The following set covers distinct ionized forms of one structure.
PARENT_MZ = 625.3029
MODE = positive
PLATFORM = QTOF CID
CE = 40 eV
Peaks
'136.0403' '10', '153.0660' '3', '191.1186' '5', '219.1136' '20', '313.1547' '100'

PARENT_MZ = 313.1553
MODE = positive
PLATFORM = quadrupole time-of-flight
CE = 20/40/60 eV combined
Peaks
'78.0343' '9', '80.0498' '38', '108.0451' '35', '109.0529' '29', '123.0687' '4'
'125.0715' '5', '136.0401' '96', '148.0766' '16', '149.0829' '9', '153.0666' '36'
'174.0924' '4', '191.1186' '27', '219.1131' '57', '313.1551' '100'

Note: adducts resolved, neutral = 312.1478 from 625.3029 as [2M+H]+; 312.1480 from 313.1553 as [M+H]+.
- What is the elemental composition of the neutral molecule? C18H20N2O3
- For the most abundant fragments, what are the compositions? from the [M+H]+ precursor, 219.1131 C12H15N2O2+; 153.0666 C7H9N2O2+; 136.0401 C7H6NO2+; 108.0451 C6H6NO+; 80.0498 C5H6N+
- Give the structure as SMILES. Cn1ccc(C(=O)NC2CCCC2Oc2ccccc2)cc1=O
